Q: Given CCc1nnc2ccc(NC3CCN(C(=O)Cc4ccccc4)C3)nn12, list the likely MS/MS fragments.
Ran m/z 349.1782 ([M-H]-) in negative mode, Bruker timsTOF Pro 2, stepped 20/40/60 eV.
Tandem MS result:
strong (>30%): 349.1788 [C19H21N6O-] 231.1373 [C11H15N6-]
medium (5-30%): 162.0777 [C7H8N5-] 147.0680 [C7H7N4-]
weak (<5%): 132.0444 [C8H6NO-]
